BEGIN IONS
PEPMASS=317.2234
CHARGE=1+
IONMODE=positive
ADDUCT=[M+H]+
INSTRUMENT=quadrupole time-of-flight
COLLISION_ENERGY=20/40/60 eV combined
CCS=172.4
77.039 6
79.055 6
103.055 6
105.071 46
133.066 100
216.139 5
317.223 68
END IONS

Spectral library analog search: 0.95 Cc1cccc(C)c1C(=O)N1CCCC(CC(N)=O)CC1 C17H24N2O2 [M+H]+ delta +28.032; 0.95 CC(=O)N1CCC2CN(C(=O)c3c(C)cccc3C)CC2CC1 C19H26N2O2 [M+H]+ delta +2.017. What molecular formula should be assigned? C19H28N2O2. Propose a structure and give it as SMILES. Cc1cccc(C(=O)N2CCC(N3CCOCC3C)CC2)c1C. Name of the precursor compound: 4-[1-(2,3-dimethylbenzoyl)piperidin-4-yl]-3-methylmorpholine.
